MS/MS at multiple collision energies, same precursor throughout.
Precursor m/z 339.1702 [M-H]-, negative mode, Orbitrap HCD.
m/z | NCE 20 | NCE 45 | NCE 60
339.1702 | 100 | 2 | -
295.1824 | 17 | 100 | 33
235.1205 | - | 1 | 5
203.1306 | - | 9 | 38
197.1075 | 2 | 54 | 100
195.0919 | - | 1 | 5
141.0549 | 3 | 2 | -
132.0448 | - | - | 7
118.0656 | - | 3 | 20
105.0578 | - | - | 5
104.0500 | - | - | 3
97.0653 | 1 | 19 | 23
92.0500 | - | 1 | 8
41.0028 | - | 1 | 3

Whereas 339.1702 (C20H23N2O3-) is the most intense fragment under gentle conditions, 197.1075 (C13H13N2-) prevails under harsh ones.
For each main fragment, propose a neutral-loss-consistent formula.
295.1824 C19H23N2O-; 203.1306 C13H17NO-; 197.1075 C13H13N2-; 118.0656 C8H8N-; 97.0653 C6H9O-
What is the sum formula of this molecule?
C20H24N2O3
2D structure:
CC(C)(CC(=O)O)CC(=O)Nc1cccc(CCc2ccncc2)c1
